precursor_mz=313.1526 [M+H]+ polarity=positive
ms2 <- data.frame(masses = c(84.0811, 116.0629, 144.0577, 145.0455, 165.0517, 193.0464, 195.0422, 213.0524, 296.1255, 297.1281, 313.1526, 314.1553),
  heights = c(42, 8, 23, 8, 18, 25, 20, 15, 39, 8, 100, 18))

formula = C16H19F3N2O
groups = amide; primary amine; benzene ring; pyrrolidine; trifluoromethyl
smiles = NCC1CCCN1C(=O)C1CC1c1cccc(C(F)(F)F)c1
instrument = Bruker timsTOF Pro 2
collision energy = 20/40/60 eV combined
ccs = 180.3
